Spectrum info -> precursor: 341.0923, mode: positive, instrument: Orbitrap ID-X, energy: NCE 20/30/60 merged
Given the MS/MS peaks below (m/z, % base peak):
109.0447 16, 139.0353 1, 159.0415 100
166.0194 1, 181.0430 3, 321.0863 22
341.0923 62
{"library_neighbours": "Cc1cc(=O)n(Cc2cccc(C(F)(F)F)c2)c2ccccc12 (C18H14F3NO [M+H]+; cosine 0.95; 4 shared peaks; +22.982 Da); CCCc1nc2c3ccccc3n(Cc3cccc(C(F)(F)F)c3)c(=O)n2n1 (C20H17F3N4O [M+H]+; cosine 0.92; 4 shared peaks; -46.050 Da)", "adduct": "[M+H]+", "neutral_mass": "340.0857", "formula": "C16H15F3N2OS", "smiles": "O=c1nc(SCc2ccc(C(F)(F)F)cc2)c2c([nH]1)CCCC2"}
